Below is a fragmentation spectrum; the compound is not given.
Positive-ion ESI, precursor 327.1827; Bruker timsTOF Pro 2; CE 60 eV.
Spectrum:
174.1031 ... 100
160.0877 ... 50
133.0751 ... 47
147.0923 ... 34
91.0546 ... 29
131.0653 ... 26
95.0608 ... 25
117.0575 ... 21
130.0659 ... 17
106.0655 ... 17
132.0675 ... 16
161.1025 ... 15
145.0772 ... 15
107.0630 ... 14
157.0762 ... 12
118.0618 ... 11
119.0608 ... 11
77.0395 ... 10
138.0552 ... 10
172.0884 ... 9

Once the [M+H]+ adduct is accounted for, M = 327.1827 - 1.0073 = 326.1754 Da.
Note: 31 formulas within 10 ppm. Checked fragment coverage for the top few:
C18H22N4O2 +3.5 ppm, 76%
C15H26N4O2S -6.8 ppm, 74%
C13H20F2N8 -7.6 ppm, 75%
C11H19FN10O +8.2 ppm, 75%
Flag: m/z 138.0552 has no C13H20F2N8-derived formula; C18H22N4O2 gives C7H8NO2+.
Formula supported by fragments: C18H22N4O2, +3.5 ppm, RDBE 10.
Which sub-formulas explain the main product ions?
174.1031 C10H12N3+, loss of C8H11NO2
160.0877 C9H10N3+, loss of C9H13NO2
147.0923 C9H11N2+, loss of C9H12N2O2
133.0751 C8H9N2+, loss of C10H14N2O2
91.0546 C7H7+, loss of C11H16N4O2
Substructures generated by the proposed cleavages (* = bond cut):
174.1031 *N1C2C=C(c3ccnn3*)CC1CC2
The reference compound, CCCc1cc(C(=O)N2C3C=C(c4ccnn4C)CC2CC3)no1, has the formula C18H22N4O2.
A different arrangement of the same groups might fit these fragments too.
